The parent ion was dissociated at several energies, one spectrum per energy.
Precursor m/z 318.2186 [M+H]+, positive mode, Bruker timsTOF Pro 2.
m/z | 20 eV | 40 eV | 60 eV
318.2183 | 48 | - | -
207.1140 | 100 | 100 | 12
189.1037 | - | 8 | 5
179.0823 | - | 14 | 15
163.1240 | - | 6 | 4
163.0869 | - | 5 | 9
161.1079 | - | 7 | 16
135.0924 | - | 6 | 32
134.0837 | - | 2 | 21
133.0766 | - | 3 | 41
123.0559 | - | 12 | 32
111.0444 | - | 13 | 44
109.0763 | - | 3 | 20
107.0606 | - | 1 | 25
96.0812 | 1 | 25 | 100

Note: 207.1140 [C11H15N2O2+] is the top peak at low CE, replaced by 96.0812 [C6H10N+] once the energy is high.
Fragments: 207.1140 C11H15N2O2+, 179.0823 C9H11N2O2+, 161.1079 C10H13N2+, 135.0924 C8H11N2+, 134.0837 C8H10N2+, 133.0766 C8H9N2+, 123.0559 C6H7N2O+, 111.0444 C6H7O2+
Formula: C18H27N3O2
Name: 1-[(2R,3R)-2-(1-ethyl-1H-imidazol-2-yl)oxane-3-carbonyl]-4,5-dimethyl-1,2,3,6-tetrahydropyridine
Smiles: CCn1ccnc1C1OCCCC1C(=O)N1CCC(C)=C(C)C1
